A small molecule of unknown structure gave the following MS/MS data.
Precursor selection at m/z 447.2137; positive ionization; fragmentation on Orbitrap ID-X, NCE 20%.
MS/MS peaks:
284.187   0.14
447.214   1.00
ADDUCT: [M+H]+
FORMULA: C24H26N6O3
RDBE: 15
SMILES: Cc1ccc(Nc2nc(C)cc(N3CCN(C(=O)Nc4ccc5c(c4)OCO5)CC3)n2)cc1
NAME: N-(2H-1,3-BENZODIOXOL-5-YL)-4-{6-METHYL-2-[(4-METHYLPHENYL)AMINO]PYRIMIDIN-4-YL}PIPERAZINE-1-CARBOXAMIDE
